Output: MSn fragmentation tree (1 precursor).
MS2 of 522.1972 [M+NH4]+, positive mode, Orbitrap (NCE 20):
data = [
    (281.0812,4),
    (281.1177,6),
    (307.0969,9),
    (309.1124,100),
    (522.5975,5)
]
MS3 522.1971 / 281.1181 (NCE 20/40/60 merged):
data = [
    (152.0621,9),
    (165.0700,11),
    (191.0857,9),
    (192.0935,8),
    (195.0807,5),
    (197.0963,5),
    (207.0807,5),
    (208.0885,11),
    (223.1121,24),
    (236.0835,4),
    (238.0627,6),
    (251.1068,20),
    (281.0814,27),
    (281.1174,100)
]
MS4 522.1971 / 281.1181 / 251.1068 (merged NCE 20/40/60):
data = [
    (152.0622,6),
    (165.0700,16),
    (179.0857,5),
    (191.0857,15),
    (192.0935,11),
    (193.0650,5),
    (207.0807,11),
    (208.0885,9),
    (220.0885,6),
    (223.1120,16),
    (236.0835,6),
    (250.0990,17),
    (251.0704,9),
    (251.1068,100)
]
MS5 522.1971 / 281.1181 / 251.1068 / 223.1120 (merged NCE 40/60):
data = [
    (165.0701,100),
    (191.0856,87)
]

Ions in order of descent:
C25H32NO11+, minus C7H15NO8 gives C18H17O3+, minus CH2O gives C17H15O2+, minus CO gives C16H15O+
{"formula": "C25H28O11", "class": "Phenylpropanoids and polyketides > 2-arylbenzofuran flavonoids", "np_class": "Shikimates and Phenylpropanoids > Lignans", "smiles": "COc1cc(C(O)CCOC2OC(CO)C(O)C(O)C2O)cc2cc(-c3ccc4c(c3)OCO4)oc12"}
